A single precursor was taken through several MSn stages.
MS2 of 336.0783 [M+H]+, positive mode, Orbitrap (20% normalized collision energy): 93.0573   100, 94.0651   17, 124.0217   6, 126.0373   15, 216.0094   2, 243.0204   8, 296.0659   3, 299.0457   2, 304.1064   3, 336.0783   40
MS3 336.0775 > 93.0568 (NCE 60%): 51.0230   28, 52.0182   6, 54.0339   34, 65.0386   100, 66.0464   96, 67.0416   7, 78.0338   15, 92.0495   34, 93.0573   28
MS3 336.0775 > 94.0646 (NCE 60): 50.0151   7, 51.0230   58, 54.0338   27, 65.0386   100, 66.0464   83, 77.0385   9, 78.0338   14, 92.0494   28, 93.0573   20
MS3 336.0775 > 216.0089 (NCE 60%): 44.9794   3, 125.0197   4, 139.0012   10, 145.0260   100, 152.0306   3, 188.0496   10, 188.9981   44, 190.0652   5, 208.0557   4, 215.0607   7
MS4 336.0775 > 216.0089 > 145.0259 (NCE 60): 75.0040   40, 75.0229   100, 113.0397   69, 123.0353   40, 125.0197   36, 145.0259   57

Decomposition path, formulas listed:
C16H13F3N3S+ -(C10H6F3N2S)-> C6H7N+
C16H13F3N3S+ -(C10H5F3N2S)-> C6H8N+
C16H13F3N3S+ -(C7H8N2)-> C9H5F3NS+ -(C2HNS)-> C7H4F3+
Q: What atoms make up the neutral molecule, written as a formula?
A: C16H12F3N3S
Q: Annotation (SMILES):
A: N#CC(=C(N)Sc1ccc(N)cc1)c1ccccc1C(F)(F)F
